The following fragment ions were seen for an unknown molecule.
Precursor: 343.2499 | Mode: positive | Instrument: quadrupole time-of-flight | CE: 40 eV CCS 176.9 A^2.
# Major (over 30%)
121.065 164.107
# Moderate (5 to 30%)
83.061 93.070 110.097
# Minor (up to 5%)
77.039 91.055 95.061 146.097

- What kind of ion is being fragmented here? [M+H]+
- MolecularFormula: C20H30N4O
- Structural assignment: CN(Cc1ccc(CO)cc1)CC1CCCN(C)C1c1cncn1C
